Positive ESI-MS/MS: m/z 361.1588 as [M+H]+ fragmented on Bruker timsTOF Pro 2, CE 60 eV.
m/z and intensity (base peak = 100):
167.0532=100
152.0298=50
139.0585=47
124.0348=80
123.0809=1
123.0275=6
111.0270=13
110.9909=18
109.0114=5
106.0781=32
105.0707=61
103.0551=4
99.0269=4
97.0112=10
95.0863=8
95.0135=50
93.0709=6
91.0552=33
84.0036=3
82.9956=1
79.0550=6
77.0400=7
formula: C19H24N2O3S
name: 5-tert-butyl-N-[1-(furan-3-carbonyl)piperidin-4-yl]thiophene-2-carboxamide
smiles: C(=O)(c1ccoc1)N1CCC(NC(=O)c2ccc(C(C)(C)C)s2)CC1
